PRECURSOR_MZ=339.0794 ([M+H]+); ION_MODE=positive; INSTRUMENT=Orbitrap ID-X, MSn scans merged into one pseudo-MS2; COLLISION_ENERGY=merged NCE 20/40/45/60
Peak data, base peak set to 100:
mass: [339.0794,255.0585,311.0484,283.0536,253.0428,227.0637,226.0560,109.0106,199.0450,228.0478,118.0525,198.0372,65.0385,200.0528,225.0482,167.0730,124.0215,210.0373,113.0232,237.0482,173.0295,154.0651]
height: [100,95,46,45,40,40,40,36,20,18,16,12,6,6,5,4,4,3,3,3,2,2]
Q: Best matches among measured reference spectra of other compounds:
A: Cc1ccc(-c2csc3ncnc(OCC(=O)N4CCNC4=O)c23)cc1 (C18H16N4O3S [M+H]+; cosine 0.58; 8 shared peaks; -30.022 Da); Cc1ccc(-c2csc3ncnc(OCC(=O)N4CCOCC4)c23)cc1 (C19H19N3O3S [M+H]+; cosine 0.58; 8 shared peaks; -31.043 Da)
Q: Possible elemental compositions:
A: C16H16FO5P (+0.5 ppm), C18H14N2O3S (-1.2 ppm), C9H20ClFN2O6S (+2.0 ppm), C18H17ClF2S (+4.0 ppm); 51 CHNOPSFCl formulas within 5 ppm
Q: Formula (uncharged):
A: C18H14N2O3S
Q: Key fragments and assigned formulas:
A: 311.0484 C16H11N2O3S+; 283.0536 C15H11N2O2S+; 255.0585 C14H11N2OS+; 253.0428 C14H9N2OS+; 227.0637 C13H11N2S+
Q: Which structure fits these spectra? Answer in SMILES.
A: O=C(Nc1ccc(-c2nc3ccccc3s2)cc1)C1=COCCO1
